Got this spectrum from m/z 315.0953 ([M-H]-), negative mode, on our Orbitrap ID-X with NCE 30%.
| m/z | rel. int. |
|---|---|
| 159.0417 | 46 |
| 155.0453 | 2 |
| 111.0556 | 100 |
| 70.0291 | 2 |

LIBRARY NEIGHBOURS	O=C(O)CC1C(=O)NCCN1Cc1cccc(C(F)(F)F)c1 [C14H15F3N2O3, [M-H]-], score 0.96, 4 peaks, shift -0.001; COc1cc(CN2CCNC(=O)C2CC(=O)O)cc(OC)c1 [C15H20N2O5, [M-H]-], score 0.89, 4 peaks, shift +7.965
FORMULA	C14H15F3N2O3
FRAGMENTS	159.0417 C8H6F3-; 111.0556 C5H7N2O-
SMILES	O=C(O)CC1C(=O)NCCN1Cc1ccccc1C(F)(F)F
NAME	{3-oxo-1-[2-(trifluoromethyl)benzyl]piperazin-2-yl}acetic acid
